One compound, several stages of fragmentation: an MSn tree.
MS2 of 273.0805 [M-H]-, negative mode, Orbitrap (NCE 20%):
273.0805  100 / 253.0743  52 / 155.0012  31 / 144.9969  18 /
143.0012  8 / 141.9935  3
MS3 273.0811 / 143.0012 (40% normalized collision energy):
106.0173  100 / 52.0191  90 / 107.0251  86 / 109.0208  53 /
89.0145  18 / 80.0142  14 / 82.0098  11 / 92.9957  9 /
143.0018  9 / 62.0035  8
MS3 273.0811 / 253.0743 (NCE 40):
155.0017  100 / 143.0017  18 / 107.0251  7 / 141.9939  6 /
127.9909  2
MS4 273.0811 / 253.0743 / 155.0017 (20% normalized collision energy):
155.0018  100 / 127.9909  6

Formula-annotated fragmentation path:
C12H15ClFN2O2-, minus FH gives C12H14ClN2O2-
FORMULA	C12H16ClFN2O2
SMILES	C1COCCC1(O)CCNc1c(F)cncc1Cl
